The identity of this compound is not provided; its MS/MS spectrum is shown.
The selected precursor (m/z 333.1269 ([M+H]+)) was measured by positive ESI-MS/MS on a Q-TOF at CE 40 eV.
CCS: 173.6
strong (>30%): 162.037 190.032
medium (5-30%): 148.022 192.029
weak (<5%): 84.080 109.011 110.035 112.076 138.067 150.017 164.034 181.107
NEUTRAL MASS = 332.1195
PRECURSOR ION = C17H21N2O3S+
FRAGMENTS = 190.032 C10H8NOS+, 162.037 C9H8NS+, 148.022 C8H6NS+
DIAGNOSTIC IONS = 84.080 = tetrahydropyridinium (piperidine type)
FORMULA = C17H20N2O3S
RDBE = 9
GROUPS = amide; lactam; methoxy; thioether; benzene ring; piperidine
SMILES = COC1CCN(C(=O)C23CCC(=O)N2c2ccccc2S3)CC1
